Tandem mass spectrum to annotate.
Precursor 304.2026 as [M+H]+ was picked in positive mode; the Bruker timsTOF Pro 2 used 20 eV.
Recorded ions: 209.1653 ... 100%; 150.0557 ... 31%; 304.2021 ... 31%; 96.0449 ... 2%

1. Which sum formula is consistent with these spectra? C17H25N3O2
2. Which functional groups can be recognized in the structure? amide; secondary amine; pyridine; piperidine; pyrrolidine
3. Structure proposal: CC1CC2(CCNCC2)CN1C(=O)CCn1ccccc1=O
4. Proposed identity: 1-(3-{3-methyl-2,8-diazaspiro[4.5]decan-2-yl}-3-oxopropyl)-1,2-dihydropyridin-2-one
